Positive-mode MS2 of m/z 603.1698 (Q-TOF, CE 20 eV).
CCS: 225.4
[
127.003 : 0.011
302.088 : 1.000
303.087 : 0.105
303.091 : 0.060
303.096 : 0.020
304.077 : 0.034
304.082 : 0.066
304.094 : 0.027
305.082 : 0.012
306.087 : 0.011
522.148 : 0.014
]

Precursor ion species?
[2M+H]+
Neutral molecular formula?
C13H19NO3S2
Which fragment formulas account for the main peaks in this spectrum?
302.088 C13H20NO3S2+
